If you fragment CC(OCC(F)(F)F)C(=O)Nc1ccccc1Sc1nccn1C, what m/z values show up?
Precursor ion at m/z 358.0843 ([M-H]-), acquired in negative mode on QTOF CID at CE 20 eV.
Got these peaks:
high: m/z 204.0605	358.0847
mid: m/z 243.0471	258.0709	338.0779
low: m/z 99.0061	230.0761	298.0654
CCS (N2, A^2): 177.3
